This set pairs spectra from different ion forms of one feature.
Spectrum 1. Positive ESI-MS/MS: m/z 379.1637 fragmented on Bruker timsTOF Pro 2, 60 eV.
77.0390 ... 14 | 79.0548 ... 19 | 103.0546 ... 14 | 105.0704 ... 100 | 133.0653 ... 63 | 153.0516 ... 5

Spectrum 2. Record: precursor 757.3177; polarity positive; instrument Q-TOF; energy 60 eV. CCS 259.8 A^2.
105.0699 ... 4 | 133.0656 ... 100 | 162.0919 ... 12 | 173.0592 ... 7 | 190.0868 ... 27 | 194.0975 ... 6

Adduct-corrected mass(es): 378.1564 from 379.1637 as [M+H]+; 378.1552 from 757.3177 as [2M+H]+.
{"formula": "C20H21F3N2O2", "fragments": "from the [M+H]+ precursor, 133.0653 C9H9O+; 105.0704 C8H9+; 103.0546 C8H7+; 79.0548 C6H7+; 77.0390 C6H5+", "smiles": "Cc1cc(C)cc(C(=O)NCC(=O)NC(C)c2cccc(C(F)(F)F)c2)c1", "name": "2-[(3,5-dimethylphenyl)formamido]-N-{1-[3-(trifluoromethyl)phenyl]ethyl}acetamide"}
